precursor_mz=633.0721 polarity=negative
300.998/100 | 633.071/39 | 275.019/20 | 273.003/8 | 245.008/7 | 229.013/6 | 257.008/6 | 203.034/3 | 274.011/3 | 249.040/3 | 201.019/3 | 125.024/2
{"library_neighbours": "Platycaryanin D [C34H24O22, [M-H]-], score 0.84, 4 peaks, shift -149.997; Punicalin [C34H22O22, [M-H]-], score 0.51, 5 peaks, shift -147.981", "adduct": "[M-H]-", "formula": "C27H22O18", "class": "Tannins / Hydrolyzable tannins", "np_class": "Shikimates and Phenylpropanoids > Phenolic acids (C6-C1) > Gallotannins", "groups": "ester, lactone, phenol, alcohol, benzene ring", "smiles": "O=C(OC1OC2COC(=O)c3cc(O)c(O)c(O)c3-c3c(cc(O)c(O)c3O)C(=O)OC(C2O)C1O)c1cc(O)c(O)c(O)c1", "name": "Corilagin", "reported_from": "Geranium thunbergii, Punica granatum, Phyllanthus urinaria and others", "instrument": "Orbitrap ID-X", "collision_energy": "stepped or merged NCE 20/45/60"}
